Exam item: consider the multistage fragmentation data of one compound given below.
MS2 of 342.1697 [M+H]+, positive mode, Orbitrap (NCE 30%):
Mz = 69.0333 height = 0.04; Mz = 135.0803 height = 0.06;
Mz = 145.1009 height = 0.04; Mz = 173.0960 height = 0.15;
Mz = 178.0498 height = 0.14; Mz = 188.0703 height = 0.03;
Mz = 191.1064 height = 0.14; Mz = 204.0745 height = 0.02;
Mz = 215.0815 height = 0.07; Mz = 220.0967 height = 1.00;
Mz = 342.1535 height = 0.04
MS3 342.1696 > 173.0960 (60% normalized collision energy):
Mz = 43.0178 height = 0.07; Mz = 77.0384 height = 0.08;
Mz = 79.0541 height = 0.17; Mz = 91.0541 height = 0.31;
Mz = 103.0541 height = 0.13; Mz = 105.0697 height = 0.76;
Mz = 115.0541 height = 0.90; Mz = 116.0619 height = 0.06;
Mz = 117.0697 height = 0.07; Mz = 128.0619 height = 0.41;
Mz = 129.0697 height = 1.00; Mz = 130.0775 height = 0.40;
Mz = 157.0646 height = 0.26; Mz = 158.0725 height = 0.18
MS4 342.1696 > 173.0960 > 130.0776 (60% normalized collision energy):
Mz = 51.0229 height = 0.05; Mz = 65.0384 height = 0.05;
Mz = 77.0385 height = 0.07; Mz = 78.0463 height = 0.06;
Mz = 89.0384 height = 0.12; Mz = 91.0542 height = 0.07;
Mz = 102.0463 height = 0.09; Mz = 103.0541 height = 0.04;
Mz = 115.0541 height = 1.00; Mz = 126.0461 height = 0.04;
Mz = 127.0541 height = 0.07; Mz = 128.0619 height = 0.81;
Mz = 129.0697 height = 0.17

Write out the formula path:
C20H24NO4+ -(C8H11NO3)-> C12H13O+ -(C2H3O)-> C10H10+
{"formula": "C20H23NO4", "smiles": "COC(=O)c1cccc(NC(=O)CCCOc2ccc(C)cc2C)c1"}
